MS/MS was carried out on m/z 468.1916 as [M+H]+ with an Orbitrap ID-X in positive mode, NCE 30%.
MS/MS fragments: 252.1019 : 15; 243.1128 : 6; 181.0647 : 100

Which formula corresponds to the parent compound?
C28H25N3O4
Candidate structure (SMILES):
CCOc1ccc(-c2ccc(=O)n(CCNC(=O)C3c4ccccc4Oc4ccccc43)n2)cc1
